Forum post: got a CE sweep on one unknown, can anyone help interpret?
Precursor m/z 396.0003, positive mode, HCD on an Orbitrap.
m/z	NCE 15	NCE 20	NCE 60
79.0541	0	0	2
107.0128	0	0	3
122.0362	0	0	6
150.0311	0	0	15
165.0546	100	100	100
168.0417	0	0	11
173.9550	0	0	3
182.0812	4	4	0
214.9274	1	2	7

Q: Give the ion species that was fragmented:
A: [M+H]+
Q: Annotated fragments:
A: 165.0546 C9H9O3+, 150.0311 C8H6O3+
Q: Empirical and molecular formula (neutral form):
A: C15H14BrN3O3S
Q: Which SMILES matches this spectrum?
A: COc1cccc(OC)c1C(=O)NC(=S)Nc1ccc(Br)cn1
Q: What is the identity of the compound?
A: N-[(5-bromopyridin-2-yl)carbamothioyl]-2,6-dimethoxybenzamide
